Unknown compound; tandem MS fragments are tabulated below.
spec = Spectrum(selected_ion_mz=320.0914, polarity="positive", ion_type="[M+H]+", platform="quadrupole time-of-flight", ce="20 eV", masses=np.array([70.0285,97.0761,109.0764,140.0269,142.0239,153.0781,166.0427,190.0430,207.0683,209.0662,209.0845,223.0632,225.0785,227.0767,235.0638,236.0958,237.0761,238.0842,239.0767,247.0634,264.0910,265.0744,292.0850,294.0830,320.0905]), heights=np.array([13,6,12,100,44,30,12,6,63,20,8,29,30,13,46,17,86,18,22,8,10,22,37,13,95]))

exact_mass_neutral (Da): 319.0836
Q: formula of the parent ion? C14H15ClN5O2+
Which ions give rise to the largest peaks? 237.0761 C13H9N4O+; 235.0638 C12H12ClN2O+; 225.0785 C11H14ClN2O+; 207.0683 C11H12ClN2+; 140.0269 C7H7ClN+
Identify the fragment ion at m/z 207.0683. C11H12ClN2+
Single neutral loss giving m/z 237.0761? CH6ClNO
Empirical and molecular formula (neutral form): C14H14ClN5O2
Rings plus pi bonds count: 10
Predicted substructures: amide, lactam, benzene ring, aryl chloride
Give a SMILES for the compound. [nH]1cc(C(=O)N(C)C2CCN(c3ccccc3Cl)C2=O)nn1
